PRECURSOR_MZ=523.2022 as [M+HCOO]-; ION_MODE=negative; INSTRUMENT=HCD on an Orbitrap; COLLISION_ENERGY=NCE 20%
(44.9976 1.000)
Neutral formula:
C26H30N4O3S
Molecule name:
2-{1-[(3,5-DIMETHYL-1-PHENYL-1H-PYRAZOL-4-YL)SULFONYL]PIPERIDINE-4-CARBONYL}-1,2,3,4-TETRAHYDROISOQUINOLINE
Proposed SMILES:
Cc1nn(-c2ccccc2)c(C)c1S(=O)(=O)N1CCC(C(=O)N2CCc3ccccc3C2)CC1
